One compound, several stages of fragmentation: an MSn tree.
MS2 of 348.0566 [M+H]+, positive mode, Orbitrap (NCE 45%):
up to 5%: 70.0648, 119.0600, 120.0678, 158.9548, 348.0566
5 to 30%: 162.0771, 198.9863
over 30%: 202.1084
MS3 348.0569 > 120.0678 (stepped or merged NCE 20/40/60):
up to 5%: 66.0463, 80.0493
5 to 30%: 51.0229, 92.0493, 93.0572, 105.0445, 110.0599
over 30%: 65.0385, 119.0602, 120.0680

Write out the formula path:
C13H15BrN7+ -(C6H7BrN5)-> C7H8N2+
FORMULA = C13H14BrN7
SMILES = Cn1ncc2c(N3CC(Cn4cc(Br)cn4)C3)ncnc21
